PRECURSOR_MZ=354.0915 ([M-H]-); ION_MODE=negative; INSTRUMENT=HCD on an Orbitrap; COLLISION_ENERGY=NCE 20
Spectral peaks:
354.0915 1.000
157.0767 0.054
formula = C18H17N3O3S
fragments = 157.0767 C10H9N2-
smiles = Cc1ccc(S(=O)(=O)NC(=O)c2cc(C)n(-c3ccccc3)n2)cc1
